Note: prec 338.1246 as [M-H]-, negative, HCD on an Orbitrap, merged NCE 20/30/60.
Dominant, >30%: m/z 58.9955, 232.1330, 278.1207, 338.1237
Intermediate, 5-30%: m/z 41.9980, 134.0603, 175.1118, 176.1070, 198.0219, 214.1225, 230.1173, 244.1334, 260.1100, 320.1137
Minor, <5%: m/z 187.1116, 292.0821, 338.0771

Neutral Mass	339.1327
Formula	C17H25NO2S2
Fragments	278.1207 C15H20NO2S-; 260.1100 C15H18NOS-; 232.1330 C14H18NO2-; 230.1173 C14H16NO2-; 58.9955 C2H3S-
Smiles	CC(C)(C)c1ccc(C(=O)NCC2(O)CSCCSC2)cc1
